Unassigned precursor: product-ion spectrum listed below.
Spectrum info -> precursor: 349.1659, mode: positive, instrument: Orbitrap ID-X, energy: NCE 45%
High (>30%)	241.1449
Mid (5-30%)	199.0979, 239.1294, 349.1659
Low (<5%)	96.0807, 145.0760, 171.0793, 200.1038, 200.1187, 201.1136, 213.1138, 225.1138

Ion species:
[M+H]+
Predicted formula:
C20H20N4O2
Functional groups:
aniline nitrogen; benzene ring; pyridine; pyrimidine
Annotated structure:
Cc1cc(N(C)CC2COc3ccccc3O2)nc(-c2cccnc2)n1
